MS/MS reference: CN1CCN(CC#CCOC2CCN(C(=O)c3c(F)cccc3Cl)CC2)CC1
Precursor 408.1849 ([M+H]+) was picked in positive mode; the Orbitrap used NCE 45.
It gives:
Major (> 30 %): 113.1071 [C6H13N2+]; 156.9849 [C7H3ClFO+]; 70.0649 [C4H8N+]; 408.1841 [C21H28ClFN3O2+]. Moderate (5–30 %): 240.0585 [C12H12ClFNO+]; 58.0650 [C3H8N+]; 97.0758 [C5H9N2+]; 108.0806 [C7H10N+].
